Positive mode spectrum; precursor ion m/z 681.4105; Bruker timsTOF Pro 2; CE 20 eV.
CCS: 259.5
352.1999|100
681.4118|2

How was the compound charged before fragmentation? [2M+Na]+. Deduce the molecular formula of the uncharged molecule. C19H27N3O2.
